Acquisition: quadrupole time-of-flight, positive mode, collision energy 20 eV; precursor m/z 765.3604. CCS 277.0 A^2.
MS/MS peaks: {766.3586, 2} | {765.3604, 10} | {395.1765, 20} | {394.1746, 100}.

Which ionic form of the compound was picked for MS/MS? [2M+Na]+. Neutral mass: 371.1845. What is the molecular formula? C20H25N3O4. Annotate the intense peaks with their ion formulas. 394.1746 C20H25N3NaO4+.
